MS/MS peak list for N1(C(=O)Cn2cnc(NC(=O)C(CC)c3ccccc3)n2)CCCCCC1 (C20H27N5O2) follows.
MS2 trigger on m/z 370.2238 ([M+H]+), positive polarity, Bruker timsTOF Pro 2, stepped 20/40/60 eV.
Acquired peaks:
91.055  38
97.052  5
98.097  49
100.113  4
112.113  9
119.086  6
125.047  4
140.108  7
224.151  23
234.136  5
370.225  100
